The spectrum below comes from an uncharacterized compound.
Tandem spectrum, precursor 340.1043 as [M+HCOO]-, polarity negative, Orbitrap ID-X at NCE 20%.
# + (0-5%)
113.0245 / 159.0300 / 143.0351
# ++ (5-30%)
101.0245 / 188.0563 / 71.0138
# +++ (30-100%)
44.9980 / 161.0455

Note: [M+HCOO]- assumed; M = 340.1043 - 44.9982 = 295.1061 Da.
Against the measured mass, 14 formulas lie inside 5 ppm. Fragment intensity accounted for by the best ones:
C10H13F4N5O +1.6 ppm, 99%
C14H17NO6 +1.7 ppm, 100%
C11H18FNO7 -2.1 ppm, 100%
C12H19F2NO3S +2.5 ppm, 100%
C9H18ClN5O4 +4.6 ppm, 100%
Candidate C14H17NO6 preferred (+1.7 ppm, RDBE 7); candidates such as C11H18FNO7 achieve the same coverage only with more heteroatom kinds.
Fragment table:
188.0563 C7H10NO5-, loss of C8H8O3
161.0455 C6H9O5-, loss of C9H9NO3
101.0245 C4H5O3-, loss of C11H13NO5
71.0138 C3H3O2-, loss of C12H15NO6
44.9980 CHO2-, loss of C14H17NO6
Fragment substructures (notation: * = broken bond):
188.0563 *C(C#N)OC1OC(*)C(O)C(O)C1O
161.0455 *C1OC(CO)C(O)C(O)C1O
101.0245 *C(O)C(O)C(*)CO
71.0138 *C(O)C(*)CO
Our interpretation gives Prulaurasin (C14H17NO6): N#CC(OC1OC(CO)C(O)C(O)C1O)c1ccccc1
Biosynthetic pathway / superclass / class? Amino acids and Peptides / Amino acid glycosides / Cyanogenic glycosides
